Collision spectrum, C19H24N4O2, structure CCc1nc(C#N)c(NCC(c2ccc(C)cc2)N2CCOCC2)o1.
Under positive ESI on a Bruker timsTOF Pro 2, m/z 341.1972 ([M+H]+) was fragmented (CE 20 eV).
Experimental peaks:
# minor [below 5%]
117.0706
# intermediate [5-30%]
88.0763	144.0821	156.0818	171.0928	254.1297	341.1981
# dominant [above 30% of base peak]
199.0874
Collision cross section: 185.1
